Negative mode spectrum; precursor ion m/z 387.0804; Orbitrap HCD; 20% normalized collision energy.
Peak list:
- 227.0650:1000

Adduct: [M-H]-
Formula: C22H16N2O3S
Fragments: 227.0650 C13H11N2S-
Smiles: O=C1c2ccccc2C2(O)N(c3ccccc3)C(=S)N(c3ccccc3)C12O
